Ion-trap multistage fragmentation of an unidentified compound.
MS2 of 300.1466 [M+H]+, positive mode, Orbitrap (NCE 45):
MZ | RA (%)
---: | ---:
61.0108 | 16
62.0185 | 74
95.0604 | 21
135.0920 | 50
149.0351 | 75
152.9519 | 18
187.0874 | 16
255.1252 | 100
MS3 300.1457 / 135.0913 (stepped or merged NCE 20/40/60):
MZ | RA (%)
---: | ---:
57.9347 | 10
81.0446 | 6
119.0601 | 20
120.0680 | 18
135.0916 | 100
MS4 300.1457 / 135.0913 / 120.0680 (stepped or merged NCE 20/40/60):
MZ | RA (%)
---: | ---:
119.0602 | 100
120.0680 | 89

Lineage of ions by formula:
C15H18N5O2+, minus C7H7N3O2 gives C8H11N2+, minus CH3 gives C7H8N2+
{"formula": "C15H17N5O2", "smiles": "NC(=O)c1ccc(C(=O)N2CCCC(c3ncc[nH]3)C2)cn1", "name": "5-[3-(1H-imidazol-2-yl)piperidine-1-carbonyl]pyridine-2-carboxamide"}
